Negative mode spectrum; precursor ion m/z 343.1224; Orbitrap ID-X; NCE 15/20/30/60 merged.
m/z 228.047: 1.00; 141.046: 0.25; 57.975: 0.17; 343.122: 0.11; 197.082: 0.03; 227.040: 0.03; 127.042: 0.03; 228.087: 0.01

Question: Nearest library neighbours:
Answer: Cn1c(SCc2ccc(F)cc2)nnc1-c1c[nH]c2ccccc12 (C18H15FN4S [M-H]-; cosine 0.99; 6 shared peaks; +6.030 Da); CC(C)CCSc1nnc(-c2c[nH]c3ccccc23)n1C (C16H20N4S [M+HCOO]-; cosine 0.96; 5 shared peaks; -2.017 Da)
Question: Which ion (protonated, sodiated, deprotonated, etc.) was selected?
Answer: [M-H]-
Question: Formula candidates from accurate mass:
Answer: C12H20F4N4OS (+0.8 ppm), C17H20N4O2S (-3.0 ppm), C17H26ClO3P (-3.3 ppm), C17H17FN4O3 (+3.5 ppm), C12H23F2N2O5P (-4.6 ppm); 36 CHNOPSFCl formulas within 5 ppm
Question: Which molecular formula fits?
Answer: C17H20N4O2S
Question: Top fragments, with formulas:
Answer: 227.040 C11H7N4S-; 197.082 C11H9N4-
Question: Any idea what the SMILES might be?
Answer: CCOC(=O)C(CC)Sc1nnc(-c2c[nH]c3ccccc23)n1C
